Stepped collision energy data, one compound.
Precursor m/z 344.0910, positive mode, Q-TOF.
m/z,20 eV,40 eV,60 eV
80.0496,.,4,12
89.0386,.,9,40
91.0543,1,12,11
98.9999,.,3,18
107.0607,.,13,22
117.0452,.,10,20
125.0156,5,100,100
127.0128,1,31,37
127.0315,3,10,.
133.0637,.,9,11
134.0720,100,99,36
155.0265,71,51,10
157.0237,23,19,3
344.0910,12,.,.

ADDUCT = [M+H]+
FORMULA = C16H14ClN5O2
SMILES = COc1ccc(Cl)cc1CC(=O)Nc1cccc(-n2cnnn2)c1
